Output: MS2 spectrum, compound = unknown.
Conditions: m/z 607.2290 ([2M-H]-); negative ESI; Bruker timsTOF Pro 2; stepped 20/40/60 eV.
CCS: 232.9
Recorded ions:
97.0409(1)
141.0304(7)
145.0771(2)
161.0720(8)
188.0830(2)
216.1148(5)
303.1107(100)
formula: C14H16N4O4
groups: carboxylic acid; amide; benzene ring
smiles: Cc1ccc(C)c(-n2cnc(=O)n2CC(=O)NCC(=O)O)c1
